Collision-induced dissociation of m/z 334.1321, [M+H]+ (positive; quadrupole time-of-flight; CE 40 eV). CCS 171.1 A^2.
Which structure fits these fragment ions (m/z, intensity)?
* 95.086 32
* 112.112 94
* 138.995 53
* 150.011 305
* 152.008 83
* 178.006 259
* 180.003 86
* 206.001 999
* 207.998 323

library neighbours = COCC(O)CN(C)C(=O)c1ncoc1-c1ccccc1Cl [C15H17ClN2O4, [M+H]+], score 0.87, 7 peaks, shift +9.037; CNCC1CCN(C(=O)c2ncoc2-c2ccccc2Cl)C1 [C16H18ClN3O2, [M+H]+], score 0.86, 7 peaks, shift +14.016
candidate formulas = C12H17F2N5O4 (-0.1 ppm), C17H20ClN3O2 (+1.3 ppm), C16H20N3O3P (+1.8 ppm), C14H20FNO7 (+7.3 ppm); 58 CHNOPSFCl formulas within 10 ppm
formula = C17H20ClN3O2
rdbe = 9
smiles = CC(N)C1CCCN(C(=O)c2ncoc2-c2ccccc2Cl)C1
